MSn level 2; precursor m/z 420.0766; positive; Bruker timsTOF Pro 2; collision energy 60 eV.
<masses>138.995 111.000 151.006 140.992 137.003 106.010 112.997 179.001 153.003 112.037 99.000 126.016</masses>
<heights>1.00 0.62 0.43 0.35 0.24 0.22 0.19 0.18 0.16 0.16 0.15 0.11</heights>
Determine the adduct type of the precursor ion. [M+H]+. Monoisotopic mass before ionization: 419.0682. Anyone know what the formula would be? C17H17ClF3N3O2S. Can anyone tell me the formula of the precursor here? C17H18ClF3N3O2S+. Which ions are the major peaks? 179.001 C8H4ClN2O+; 151.006 C7H4ClN2+; 112.037 C3H5F3N+; 111.000 C6H4Cl+; 106.010 C3H2F2NO+. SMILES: CC(C1CC1)N(CC(F)(F)F)C(=O)CSc1nnc(-c2ccccc2Cl)o1.
